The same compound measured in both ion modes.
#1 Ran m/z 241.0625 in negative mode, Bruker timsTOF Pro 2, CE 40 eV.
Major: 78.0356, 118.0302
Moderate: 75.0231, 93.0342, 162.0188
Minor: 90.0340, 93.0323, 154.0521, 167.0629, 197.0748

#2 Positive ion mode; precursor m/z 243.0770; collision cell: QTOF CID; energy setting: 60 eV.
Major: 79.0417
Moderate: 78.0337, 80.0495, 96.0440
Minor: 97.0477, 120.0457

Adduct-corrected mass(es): 242.0698 from 241.0625 as [M-H]-; 242.0697 from 243.0770 as [M+H]+.
{"formula": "C13H10N2O3", "fragments": "from the [M+H]+ precursor, 80.0495 C5H6N+; 79.0417 C5H5N+; 78.0337 C5H4N+", "name": "4-(pyridine-4-amido)benzoic acid", "smiles": "O=C(O)c1ccc(NC(=O)c2ccncc2)cc1"}
